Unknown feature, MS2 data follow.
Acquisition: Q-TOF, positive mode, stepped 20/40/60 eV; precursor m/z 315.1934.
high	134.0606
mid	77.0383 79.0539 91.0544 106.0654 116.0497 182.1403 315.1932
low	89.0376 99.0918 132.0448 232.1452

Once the [M+H]+ adduct is accounted for, M = 315.1934 - 1.0073 = 314.1861 Da.
Tolerance 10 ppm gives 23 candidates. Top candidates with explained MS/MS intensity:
C13H23FN6O2 -1.7 ppm, 89%
C16H22N6O +2.0 ppm, 100%
C14H27N4O2P -3.3 ppm, 89%
C13H26N6OS -8.8 ppm, 89%
Chosen: C16H22N6O. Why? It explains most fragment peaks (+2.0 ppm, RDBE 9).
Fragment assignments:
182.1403 C8H16N5+, loss of C8H7NO
134.0606 C8H8NO+, loss of C8H15N5
116.0497 C8H6N+, loss of C8H17N5O
106.0654 C7H8N+, loss of C9H15N5O
91.0544 C7H7+, loss of C9H16N6O
Best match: CNc1ccccc1C(=O)N1CCN(Cc2n[nH]c(C)n2)CC1 [C16H22N6O]
